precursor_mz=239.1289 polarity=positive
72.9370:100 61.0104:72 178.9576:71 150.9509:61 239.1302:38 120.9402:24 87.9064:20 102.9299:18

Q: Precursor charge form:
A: [M+H-H2O]+
Q: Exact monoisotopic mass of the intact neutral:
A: 256.1324
Q: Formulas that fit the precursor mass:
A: C10H21FO6 (-0.1 ppm), C14H16N4O (-0.9 ppm), C14H24S2 (+1.0 ppm), C6H18ClFN8 (-2.0 ppm), C9H16F4N4 (+4.2 ppm); 6 CHNOPSFCl formulas within 5 ppm
Q: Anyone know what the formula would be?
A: C14H16N4O
Q: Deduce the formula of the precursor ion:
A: C14H15N4+
Q: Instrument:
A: Orbitrap ID-X, MSn scans merged into one pseudo-MS2
Q: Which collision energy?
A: stepped or merged NCE 20/30/40/60
